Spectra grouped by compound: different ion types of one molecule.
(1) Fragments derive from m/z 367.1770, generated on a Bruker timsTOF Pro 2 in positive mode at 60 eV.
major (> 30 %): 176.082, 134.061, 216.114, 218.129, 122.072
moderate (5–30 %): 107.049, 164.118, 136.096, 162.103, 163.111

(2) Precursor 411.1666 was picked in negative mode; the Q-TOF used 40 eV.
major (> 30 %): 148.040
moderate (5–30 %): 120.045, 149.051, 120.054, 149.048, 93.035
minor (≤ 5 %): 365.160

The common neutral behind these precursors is 366.1697 from 367.1770 as [M+H]+, 366.1684 from 411.1666 as [M+HCOO]-.
Neutral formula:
C20H22N4O3
Top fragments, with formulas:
from the [M+H]+ precursor, 218.129 C12H16N3O+, 216.114 C12H14N3O+, 176.082 C9H10N3O+, 134.061 C8H8NO+, 122.072 C6H8N3+
Which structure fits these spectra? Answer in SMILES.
O=C(CCN1C(=O)COc2ccccc21)Nc1ccc(N2CCCC2)nc1
